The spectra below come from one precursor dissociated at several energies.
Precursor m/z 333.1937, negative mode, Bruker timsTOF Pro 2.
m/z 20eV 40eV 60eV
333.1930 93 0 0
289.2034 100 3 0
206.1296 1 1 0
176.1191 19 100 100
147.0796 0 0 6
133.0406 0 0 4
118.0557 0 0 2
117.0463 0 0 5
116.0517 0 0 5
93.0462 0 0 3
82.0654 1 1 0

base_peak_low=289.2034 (C16H25N4O-); base_peak_high=176.1191 (C10H14N3-)
{"adduct": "[M-H]-", "fragments": "289.2034 C16H25N4O-, 176.1191 C10H14N3-", "formula": "C17H26N4O3", "smiles": "c1(N2CCN(C)CC2)cc(C(=O)NC(CC(C)C)C(=O)O)ccn1", "name": "(2S)-4-methyl-2-{[2-(4-methylpiperazin-1-yl)pyridin-4-yl]formamido}pentanoic acid"}
